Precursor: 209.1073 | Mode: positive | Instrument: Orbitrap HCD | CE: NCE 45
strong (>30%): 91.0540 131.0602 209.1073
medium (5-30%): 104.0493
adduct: [M+H]+
neutral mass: 208.1000
formula: C14H12N2
neutral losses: C6H6 (benzene) to 131.0602
diagnostic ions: 91.0540 = benzyl/tropylium
class: Benzimidazoles
np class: Alkaloids > Anthranilic acid alkaloids > Phenazine alkaloids
groups: benzene ring, imidazole
smiles: c1ccc(Cc2nc3ccccc3[nH]2)cc1
name: Bendazol
reported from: Illicium verum
